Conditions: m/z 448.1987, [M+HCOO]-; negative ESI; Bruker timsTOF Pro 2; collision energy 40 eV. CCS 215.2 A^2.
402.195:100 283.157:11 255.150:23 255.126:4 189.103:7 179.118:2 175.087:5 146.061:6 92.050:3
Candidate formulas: C23H25N5O2 (-0.8 ppm), C18H26ClN9 (+1.3 ppm), C15H32ClF2N5OS (+5.2 ppm), C19H31ClFN3O3 (-8.2 ppm), C20H35ClNO3P (-9.5 ppm); 81 CHNOPSFCl formulas within 10 ppm
Which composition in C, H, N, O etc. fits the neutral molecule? C23H25N5O2
What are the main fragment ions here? 402.195 C23H24N5O2-; 283.157 C16H19N4O-; 255.150 C16H19N2O-; 189.103 C11H13N2O-; 146.061 C9H8NO-
Present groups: amide; tertiary amine; benzene ring; pyridine; pyrrolidine
Annotated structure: O=C(CCN1CC2CCCC2(c2nc(-c3cccnc3)no2)C1)Nc1ccccc1
What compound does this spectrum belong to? 3-[(3aS,6aS)-3a-[3-(pyridin-3-yl)-1,2,4-oxadiazol-5-yl]-octahydrocyclopenta[c]pyrrol-2-yl]-N-phenylpropanamide
